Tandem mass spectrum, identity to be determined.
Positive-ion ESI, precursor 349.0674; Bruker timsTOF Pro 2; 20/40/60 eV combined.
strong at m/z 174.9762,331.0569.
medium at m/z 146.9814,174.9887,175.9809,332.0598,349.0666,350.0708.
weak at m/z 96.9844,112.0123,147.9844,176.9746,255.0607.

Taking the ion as [M+H]+, the neutral mass is 349.0674 - 1.0073 = 348.0601 Da.
Of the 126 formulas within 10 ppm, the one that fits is C16H11ClF2N4O (+3.4 ppm, RDBE 12).
Main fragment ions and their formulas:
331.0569 C16H10ClF2N4+, loss of water (H2O)
174.9762 C7H2ClF2O+, loss of C9H10N4
146.9814 C6H2ClF2+, loss of C10H10N4O
The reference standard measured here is 2-chloro-4,5-difluoro-N-[2-(3-methyl-1H-1,2,4-triazol-5-yl)phenyl]benzamide, C16H11ClF2N4O, Cc1n[nH]c(-c2ccccc2NC(=O)c2cc(F)c(F)cc2Cl)n1.
